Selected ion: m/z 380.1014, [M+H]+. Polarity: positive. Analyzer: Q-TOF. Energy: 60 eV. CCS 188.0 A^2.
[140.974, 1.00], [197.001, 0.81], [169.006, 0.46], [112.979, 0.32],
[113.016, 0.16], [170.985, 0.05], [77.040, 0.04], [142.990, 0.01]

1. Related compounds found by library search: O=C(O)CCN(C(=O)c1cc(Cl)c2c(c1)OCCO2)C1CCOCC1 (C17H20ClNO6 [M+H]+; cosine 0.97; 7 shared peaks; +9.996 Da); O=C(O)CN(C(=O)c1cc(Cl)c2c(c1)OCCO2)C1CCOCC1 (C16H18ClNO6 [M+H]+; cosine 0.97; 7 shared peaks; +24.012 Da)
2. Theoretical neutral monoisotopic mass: 379.0935
3. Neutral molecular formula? C17H18ClN3O5
4. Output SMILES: C1(c2nnc(C)o2)CC(OC)CN1C(=O)c1cc(Cl)c2c(c1)OCCO2
